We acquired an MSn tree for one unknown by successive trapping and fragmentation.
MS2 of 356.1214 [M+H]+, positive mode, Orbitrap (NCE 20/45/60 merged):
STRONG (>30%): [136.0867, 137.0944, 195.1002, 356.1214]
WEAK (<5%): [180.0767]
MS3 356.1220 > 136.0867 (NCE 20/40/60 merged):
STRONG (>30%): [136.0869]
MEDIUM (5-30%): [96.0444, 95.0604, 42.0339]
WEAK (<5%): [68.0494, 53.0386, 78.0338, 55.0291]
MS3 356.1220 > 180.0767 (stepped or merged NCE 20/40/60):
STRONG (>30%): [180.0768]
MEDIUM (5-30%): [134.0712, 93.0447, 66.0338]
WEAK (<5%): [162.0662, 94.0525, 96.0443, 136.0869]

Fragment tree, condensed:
C16H17F3N3O3+ -(C9H7F3O3)-> C7H10N3+
C16H17F3N3O3+ -(C8H7F3O)-> C8H10N3O2+
Question: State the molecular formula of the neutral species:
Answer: C16H16F3N3O3
Question: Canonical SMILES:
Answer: COC(=O)C1CCc2nnc(COc3cccc(C(F)(F)F)c3)n2C1
